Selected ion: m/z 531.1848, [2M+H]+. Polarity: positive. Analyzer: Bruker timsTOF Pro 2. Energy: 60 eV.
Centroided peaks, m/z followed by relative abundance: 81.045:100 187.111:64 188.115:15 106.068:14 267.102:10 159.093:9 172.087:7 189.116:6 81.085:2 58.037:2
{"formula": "C12H15N3O2S", "smiles": "Cc1ccc(NCc2cc[nH]n2)cc1S(C)(=O)=O", "name": "3-methanesulfonyl-4-methyl-N-[(1H-pyrazol-3-yl)methyl]aniline"}
